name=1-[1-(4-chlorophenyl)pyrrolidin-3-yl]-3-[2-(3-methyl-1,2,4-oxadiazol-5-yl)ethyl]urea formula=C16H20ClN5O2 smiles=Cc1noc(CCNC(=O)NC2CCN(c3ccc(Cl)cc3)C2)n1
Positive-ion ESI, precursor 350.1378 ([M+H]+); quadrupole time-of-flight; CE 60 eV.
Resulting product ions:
99.055 → 447 <C4H7N2O+>
111.000 → 700 <C6H4Cl+>
117.058 → 350 <C8H7N+>
130.065 → 202 <C9H8N+>
138.011 → 999 <C7H5ClN+>
143.073 → 208 <C10H9N+>
144.081 → 157 <C10H10N+>
145.088 → 109 <C10H11N+>
178.042 → 242 <C10H9ClN+>
180.058 → 710 <C10H11ClN+>
CCS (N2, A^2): 183.1
